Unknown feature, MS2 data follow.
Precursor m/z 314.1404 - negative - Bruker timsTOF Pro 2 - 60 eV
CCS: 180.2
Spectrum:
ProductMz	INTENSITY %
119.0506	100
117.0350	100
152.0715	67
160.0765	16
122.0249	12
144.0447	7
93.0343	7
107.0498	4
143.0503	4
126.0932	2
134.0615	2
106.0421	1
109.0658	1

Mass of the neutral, [M-H]- basis: 314.1404 + 1.0073 = 315.1477 Da
Accurate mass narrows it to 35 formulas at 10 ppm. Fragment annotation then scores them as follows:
C11H21N7O2S -0.2 ppm, 100%
C18H21NO4 +2.0 ppm, 100%
C12H22N5O3P +5.2 ppm, 100%
Tied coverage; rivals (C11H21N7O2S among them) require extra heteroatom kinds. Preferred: C18H21NO4, +2.0 ppm, RDBE 9.
Proposed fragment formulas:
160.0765 C10H10NO-, loss of C8H10O3
152.0715 C8H10NO2-, loss of C10H10O2
144.0447 C9H6NO-, loss of C9H14O3
122.0249 C6H4NO2-, loss of C12H16O2
119.0506 C8H7O-, loss of C10H13NO3
117.0350 C8H5O-, loss of C10H15NO3
93.0343 C6H5O-, loss of C12H15NO3
Rough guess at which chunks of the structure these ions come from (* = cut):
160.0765 *NC(C)c1cc2ccccc2o1
152.0715 *NC(=O)CC1(C(*)=O)CCCC1
144.0447 *NC(*)c1cc2ccccc2o1
119.0506 *c1cc2ccccc2o1
Assigned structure CC(NC(=O)CC1(C(=O)O)CCCC1)c1cc2ccccc2o1; molecular formula C18H21NO4.
